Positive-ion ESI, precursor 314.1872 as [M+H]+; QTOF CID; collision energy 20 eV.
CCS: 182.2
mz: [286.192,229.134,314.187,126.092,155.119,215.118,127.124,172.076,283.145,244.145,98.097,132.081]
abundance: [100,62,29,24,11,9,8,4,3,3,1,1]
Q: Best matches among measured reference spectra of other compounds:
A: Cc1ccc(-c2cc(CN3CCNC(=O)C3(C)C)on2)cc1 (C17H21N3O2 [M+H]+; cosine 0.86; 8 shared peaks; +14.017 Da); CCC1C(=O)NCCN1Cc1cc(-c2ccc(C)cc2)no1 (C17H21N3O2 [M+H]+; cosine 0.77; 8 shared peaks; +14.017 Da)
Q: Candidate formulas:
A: C12H29Cl2N5 (-0.2 ppm), C15H24FN3O3 (-0.8 ppm), C9H25FN7O2P (+2.5 ppm), C18H23N3O2 (+2.9 ppm); 26 CHNOPSFCl formulas within 10 ppm
Q: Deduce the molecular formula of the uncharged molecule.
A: C18H23N3O2
Q: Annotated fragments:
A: 286.192 C17H24N3O+, 229.134 C14H17N2O+, 215.118 C13H15N2O+, 155.119 C8H15N2O+, 126.092 C7H12NO+
Q: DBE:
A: 9
Q: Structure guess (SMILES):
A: c1(-c2cc(CN3CCN(C)C(=O)C3(C)C)on2)ccc(C)cc1
